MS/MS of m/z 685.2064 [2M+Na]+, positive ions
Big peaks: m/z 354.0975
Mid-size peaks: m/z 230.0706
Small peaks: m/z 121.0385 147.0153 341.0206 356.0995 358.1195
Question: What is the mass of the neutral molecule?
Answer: 331.1081
Question: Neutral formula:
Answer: C15H14FN5O3
Question: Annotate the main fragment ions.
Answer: 354.0975 C15H14FN5NaO3+
Question: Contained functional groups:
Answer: urea, benzene ring, aryl fluoride
Question: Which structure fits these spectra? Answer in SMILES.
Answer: Cc1cc(NC(=O)NC(C)c2nc(-c3ccc(F)cc3)no2)no1
Question: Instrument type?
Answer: Bruker timsTOF Pro 2
Question: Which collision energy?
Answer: 40 eV
Question: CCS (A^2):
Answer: 245.5
